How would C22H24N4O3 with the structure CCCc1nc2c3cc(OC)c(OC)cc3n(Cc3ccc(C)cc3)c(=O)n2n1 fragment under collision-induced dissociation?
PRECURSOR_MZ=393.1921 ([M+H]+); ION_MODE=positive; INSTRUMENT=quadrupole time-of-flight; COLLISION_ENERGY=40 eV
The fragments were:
tall (>30%): 105.0706,289.1304 | short (<5%): 77.0398,79.0554,273.0996,274.1061
CCS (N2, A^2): 200.3
